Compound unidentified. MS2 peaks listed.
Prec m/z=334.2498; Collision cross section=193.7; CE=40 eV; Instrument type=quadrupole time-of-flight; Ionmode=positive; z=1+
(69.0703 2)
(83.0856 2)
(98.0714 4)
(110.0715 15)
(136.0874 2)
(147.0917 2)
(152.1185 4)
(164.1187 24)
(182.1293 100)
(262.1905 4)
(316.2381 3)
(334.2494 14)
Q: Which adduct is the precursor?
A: [M+H]+
Q: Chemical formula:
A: C19H31N3O2
Q: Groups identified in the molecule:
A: amide; pyrazole
Q: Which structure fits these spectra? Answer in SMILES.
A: Cn1nc(C2CCCOC2)cc1NC(=O)CC1CCCC(C)(C)C1
